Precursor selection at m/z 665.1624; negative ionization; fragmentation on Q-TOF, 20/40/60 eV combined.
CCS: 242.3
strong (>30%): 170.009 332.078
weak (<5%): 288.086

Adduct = [2M-H]-
Fragments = 170.009 C4H6F2NO2S-
Formula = C14H17F2NO4S
Rdbe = 6
Smiles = c1c(C(=O)O)ccc(C(C)C)c1S(=O)(=O)N1CC(F)C(F)C1
